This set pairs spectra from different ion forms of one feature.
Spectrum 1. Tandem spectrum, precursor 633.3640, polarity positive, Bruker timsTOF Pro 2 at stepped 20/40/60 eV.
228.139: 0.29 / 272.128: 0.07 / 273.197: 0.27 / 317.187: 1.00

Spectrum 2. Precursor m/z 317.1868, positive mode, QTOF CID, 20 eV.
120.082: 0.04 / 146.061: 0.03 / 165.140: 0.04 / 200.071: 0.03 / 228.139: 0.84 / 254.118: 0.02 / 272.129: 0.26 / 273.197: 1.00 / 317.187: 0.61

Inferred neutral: 316.1784 from 633.3640 as [2M+H]+; 316.1795 from 317.1868 as [M+H]+
FORMULA: C18H24N2O3
FRAGMENTS: from the [M+H]+ precursor, 273.197 C17H25N2O+; 272.129 C16H18NO3+; 228.139 C15H18NO+; 165.140 C10H17N2+; 120.082 C8H10N+
SMILES: c1(CCN(C)C)ccc(NC(=O)C2(C(=O)O)CC=CCC2)cc1
